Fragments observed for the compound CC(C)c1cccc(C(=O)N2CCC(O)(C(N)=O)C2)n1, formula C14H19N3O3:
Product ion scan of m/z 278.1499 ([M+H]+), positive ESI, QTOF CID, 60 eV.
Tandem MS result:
over 30%: [120.0816; 93.0708; 91.0554; 77.0400]
5 to 30%: [118.0663; 105.0582; 103.0553; 92.0519; 80.0501; 79.0551]
up to 5%: [104.0498; 94.0651]
